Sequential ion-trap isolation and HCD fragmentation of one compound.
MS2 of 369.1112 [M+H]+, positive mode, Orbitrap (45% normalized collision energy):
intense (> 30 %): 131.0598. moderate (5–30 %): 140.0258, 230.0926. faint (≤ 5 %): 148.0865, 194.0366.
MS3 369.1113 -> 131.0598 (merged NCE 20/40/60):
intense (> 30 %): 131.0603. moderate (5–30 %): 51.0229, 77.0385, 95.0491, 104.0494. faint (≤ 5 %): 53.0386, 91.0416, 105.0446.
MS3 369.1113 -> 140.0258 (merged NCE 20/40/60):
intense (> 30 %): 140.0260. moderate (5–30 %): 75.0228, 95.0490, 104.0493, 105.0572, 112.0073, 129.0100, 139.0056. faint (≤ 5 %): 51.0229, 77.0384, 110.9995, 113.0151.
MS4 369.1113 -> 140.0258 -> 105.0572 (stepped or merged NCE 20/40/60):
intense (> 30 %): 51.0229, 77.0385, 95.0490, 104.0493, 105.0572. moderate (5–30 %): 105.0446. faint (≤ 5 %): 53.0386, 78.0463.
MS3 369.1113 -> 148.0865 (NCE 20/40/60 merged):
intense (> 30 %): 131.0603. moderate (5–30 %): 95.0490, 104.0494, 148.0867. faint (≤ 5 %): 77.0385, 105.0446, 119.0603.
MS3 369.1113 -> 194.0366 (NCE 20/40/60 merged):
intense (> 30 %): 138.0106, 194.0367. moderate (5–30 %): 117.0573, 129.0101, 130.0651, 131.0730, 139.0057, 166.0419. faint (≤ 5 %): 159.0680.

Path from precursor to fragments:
C19H18ClN4O2+ -(C11H11ClN2O2)-> C8H7N2+
C19H18ClN4O2+ -(C12H11N3O2)-> C7H7ClN+ -(Cl)-> C7H7N+
C19H18ClN4O2+ -(C11H8ClNO2)-> C8H10N3+
C19H18ClN4O2+ -(C9H9N3O)-> C10H9ClNO+
Question: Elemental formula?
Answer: C19H17ClN4O2
Question: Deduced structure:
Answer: O=C(NCc1nc2ccccc2[nH]1)C1CC(=O)N(c2ccc(Cl)cc2)C1
